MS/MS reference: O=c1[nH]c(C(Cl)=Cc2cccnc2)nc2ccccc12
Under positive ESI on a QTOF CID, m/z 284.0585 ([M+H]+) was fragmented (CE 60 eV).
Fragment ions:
productMz = { 77.0390,78.0340,90.0336,92.0494,102.0337,117.0450,129.0452,145.0402 };
y = { 9,10,18,16,24,12,100,17 };
ion = ["C6H5+","C5H4N+","","","C7H4N+","C7H5N2+","C8H5N2+","C8H5N2O+"]
Collision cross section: 171.8
